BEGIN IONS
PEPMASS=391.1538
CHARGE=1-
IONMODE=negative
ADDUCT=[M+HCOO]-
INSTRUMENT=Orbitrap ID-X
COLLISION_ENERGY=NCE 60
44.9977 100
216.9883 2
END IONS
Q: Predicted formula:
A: C16H19FN6O2
Q: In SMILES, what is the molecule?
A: Cc1nnnn1-c1ccc(C(=O)N2CCCC2C(=O)N(C)C)c(F)c1
